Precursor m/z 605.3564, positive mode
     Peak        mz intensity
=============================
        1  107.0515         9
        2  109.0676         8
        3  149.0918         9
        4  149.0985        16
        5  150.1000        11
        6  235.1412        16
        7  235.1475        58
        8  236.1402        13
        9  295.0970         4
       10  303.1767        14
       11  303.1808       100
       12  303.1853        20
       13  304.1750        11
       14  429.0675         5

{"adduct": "[2M+H]+", "formula": "C16H22N4O2", "precursor_ion": "C32H45N8O4+", "fragments": "149.0985 C10H13O+, 109.0676 C7H9O+, 107.0515 C7H7O+", "rdbe": "8", "smiles": "CC(C)Oc1ccccc1CNC(=O)NCCn1ccnc1", "instrument": "Bruker timsTOF Pro 2", "collision_energy": "stepped 20/40/60 eV", "ccs": "234.1"}
